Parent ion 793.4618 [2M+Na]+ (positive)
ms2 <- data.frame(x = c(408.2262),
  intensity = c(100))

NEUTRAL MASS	385.2365
FORMULA	C22H31N3O3
INSTRUMENT	Bruker timsTOF Pro 2
COLLISION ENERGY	stepped 20/40/60 eV
CCS	286.3
